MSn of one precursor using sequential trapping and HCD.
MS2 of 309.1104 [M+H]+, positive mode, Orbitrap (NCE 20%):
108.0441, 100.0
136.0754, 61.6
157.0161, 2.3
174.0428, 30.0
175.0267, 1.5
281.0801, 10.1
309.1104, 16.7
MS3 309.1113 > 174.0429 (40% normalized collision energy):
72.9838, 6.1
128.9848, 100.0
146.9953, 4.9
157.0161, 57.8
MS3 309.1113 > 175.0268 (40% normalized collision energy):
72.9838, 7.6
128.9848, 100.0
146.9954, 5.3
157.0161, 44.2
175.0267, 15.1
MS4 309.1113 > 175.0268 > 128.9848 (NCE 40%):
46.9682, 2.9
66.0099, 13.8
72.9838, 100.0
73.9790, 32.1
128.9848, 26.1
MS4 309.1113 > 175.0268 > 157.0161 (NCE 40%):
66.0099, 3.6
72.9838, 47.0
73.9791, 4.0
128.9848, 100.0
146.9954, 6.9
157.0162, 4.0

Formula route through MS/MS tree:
C14H18ClN4O2+ -(C8H9NO)-> C6H9ClN3O+
{"formula": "C14H17ClN4O2", "smiles": "CCOc1ncccc1CNC(=O)c1nn(CC)cc1Cl", "name": "4-CHLORO-N-[(2-ETHOXYPYRIDIN-3-YL)METHYL]-1-ETHYL-1H-PYRAZOLE-3-CARBOXAMIDE"}
